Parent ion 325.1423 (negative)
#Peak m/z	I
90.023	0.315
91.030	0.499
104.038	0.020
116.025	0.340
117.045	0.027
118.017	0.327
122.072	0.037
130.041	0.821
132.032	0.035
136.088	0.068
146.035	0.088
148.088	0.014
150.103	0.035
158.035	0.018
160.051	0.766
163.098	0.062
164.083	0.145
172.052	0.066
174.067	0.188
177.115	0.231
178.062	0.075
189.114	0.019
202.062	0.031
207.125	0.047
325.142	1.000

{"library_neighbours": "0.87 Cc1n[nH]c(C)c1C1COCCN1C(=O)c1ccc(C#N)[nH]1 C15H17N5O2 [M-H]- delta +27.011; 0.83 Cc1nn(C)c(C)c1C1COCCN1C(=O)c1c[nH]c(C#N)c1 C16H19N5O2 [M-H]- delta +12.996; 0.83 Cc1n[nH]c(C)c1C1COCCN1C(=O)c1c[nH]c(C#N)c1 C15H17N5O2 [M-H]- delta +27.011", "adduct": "[M-H]-", "candidate_formulas": "C13H27O7P (+0.4 ppm), C16H18N6O2 (+1.4 ppm), C18H27ClOS (+7.5 ppm), C10H23ClN6O4 (+8.1 ppm); 47 CHNOPSFCl formulas within 10 ppm", "formula": "C16H18N6O2", "rdbe": "11", "smiles": "CN(C)c1nccc(C2CN(C(=O)c3c[nH]c(C#N)c3)CCO2)n1", "instrument": "Bruker timsTOF Pro 2", "collision_energy": "40 eV", "ccs": "181.7"}
